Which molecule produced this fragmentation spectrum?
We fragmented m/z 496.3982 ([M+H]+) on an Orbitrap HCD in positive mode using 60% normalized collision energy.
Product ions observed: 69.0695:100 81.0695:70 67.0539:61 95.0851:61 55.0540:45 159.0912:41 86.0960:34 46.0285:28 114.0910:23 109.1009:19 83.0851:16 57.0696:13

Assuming [M+H]+, subtracting the adduct gives 496.3982 - 1.0073 = 495.3909 Da for the neutral.
Accurate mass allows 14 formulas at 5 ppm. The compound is C29H53NO5 (-2.9 ppm, 4 rings plus double bonds).
Top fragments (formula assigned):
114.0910 C6H12NO+, loss of C23H42O4
109.1009 C8H13+, loss of C21H41NO5
95.0851 C7H11+, loss of C22H43NO5
86.0960 C5H12N+, loss of C24H42O5; leucine/isoleucine immonium
81.0695 C6H9+, loss of C23H45NO5
69.0695 C5H9+, loss of C24H45NO5
67.0539 C5H7+, loss of C24H47NO5
55.0540 C4H7+, loss of C25H47NO5
46.0285 CH4NO+, loss of C28H50O4
Structural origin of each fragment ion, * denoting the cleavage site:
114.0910 *C(CC(C)C)NC=O
86.0960 *NC(*)CC(C)C
Answer: orlistat; C29H53NO5; CCCCCCCCCCCC(CC1OC(=O)C1CCCCCC)OC(=O)C(CC(C)C)NC=O
Compound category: Amino acids, peptides, and analogues
